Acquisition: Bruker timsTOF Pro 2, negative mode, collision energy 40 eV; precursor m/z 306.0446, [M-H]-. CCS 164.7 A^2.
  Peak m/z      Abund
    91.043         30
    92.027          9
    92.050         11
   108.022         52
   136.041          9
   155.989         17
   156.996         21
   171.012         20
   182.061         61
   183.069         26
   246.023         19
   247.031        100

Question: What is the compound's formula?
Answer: C14H13NO5S
Question: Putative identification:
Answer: 3-(2-methoxybenzenesulfonamido)benzoic acid
Question: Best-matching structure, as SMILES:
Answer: COc1ccccc1S(=O)(=O)Nc1cccc(C(=O)O)c1
